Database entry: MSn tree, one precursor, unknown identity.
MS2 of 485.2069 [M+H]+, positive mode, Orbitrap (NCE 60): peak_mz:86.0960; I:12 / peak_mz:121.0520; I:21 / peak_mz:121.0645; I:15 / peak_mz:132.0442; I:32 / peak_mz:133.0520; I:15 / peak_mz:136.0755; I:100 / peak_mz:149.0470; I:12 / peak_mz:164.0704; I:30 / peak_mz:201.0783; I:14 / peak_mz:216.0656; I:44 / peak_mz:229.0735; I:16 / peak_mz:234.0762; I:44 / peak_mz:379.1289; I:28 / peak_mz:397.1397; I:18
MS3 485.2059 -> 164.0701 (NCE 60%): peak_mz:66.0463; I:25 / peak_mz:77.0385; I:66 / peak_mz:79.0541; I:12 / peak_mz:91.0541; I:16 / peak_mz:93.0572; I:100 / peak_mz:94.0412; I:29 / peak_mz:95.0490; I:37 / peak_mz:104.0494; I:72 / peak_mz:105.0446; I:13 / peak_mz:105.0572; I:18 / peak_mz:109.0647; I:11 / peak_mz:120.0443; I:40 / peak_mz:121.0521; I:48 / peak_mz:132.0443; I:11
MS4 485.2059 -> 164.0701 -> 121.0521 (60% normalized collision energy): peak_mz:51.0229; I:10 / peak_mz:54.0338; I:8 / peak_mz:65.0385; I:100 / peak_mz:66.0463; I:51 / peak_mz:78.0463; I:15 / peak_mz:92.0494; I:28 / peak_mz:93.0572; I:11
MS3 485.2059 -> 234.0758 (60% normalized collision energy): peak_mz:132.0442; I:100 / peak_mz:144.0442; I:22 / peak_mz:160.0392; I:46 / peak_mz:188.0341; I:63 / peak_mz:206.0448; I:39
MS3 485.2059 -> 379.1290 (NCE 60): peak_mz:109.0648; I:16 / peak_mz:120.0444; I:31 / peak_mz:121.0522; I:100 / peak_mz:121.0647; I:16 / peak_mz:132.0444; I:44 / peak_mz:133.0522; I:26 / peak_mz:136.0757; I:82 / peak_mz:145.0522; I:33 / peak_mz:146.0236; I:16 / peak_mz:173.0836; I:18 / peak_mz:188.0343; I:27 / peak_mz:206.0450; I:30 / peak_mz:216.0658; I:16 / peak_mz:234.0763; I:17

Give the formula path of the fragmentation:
C29H29N2O5+ -(C20H19NO3)-> C9H10NO2+ -(C2H3O)-> C7H7NO+
C29H29N2O5+ -(C8H10)-> C21H19N2O5+
Q: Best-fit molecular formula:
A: C29H28N2O5
Q: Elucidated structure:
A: CCOc1ccc2c(c1)c(=O)c(C(=O)c1ccc(CC)cc1)cn2CC(=O)Nc1ccccc1OC
